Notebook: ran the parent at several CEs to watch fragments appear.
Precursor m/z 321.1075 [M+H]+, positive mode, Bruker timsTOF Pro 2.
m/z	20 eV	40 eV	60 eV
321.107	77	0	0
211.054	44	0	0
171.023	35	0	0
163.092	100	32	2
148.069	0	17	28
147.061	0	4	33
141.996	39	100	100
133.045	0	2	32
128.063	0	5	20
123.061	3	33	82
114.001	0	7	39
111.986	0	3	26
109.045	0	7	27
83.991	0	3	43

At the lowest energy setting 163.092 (C11H12F+) is the base peak; at the highest, 141.996 (C5H4NO2S+) is.
{"fragments": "211.054 C9H11N2O2S+, 163.092 C11H12F+, 148.069 C10H9F+, 147.061 C10H8F+, 141.996 C5H4NO2S+, 133.045 C9H6F+, 128.063 C10H8+, 123.061 C8H8F+", "formula": "C16H17FN2O2S", "smiles": "Cc1cc(F)ccc1C1CCCN1C(=O)c1csc(CO)n1"}
